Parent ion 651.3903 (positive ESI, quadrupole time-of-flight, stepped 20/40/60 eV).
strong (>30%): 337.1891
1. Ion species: [2M+Na]+
2. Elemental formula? C19H26N2O2
3. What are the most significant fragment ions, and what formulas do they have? 337.1891 C19H26N2NaO2+
